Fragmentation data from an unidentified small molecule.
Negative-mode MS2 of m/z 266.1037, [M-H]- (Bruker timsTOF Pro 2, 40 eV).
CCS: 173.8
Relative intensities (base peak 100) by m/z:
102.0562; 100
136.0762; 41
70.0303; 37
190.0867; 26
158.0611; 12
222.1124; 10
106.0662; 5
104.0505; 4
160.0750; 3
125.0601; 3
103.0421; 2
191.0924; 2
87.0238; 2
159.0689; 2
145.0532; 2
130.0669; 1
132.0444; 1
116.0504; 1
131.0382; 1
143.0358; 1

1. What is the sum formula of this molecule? C13H17NO5
2. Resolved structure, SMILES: COCc1cc(NC(=O)C(C)OC)cc(C(=O)O)c1
3. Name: 3-(methoxymethyl)-5-(2-methoxypropanamido)benzoic acid
